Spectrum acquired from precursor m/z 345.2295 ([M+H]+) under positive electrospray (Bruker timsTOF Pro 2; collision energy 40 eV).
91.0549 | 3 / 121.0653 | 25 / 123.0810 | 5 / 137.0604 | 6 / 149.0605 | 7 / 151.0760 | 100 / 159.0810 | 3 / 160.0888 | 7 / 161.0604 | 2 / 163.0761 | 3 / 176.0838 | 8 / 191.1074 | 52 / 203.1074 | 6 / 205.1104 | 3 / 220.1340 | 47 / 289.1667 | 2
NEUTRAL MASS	344.2212
FORMULA	C19H28N4O2
SMILES	COc1ccc(OC)c(C2CCCN2Cc2ncnn2C(C)(C)C)c1
